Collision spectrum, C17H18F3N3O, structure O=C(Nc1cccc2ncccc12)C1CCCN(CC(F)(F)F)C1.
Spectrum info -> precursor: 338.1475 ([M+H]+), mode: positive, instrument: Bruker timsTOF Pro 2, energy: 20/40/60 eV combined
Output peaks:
strong (>30%): 338.148 [C17H19F3N3O+] 145.076 [C9H9N2+] 171.056 [C10H7N2O+] 166.084 [C7H11F3N+]
medium (5-30%): 192.064 [C8H9F3NO+] 157.076 [C10H9N2+] 138.053 [C5H7F3N+] 146.071 173.071 [C10H9N2O+] 110.022 [C3H3F3N+] 130.065 [C9H8N+]
weak (<5%): 128.050 [C9H6N+] 126.053 [C4H7F3N+] 144.068 [C9H8N2+] 164.068 [C7H9F3N+] 112.037 [C3H5F3N+]
Ion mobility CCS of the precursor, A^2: 173.9
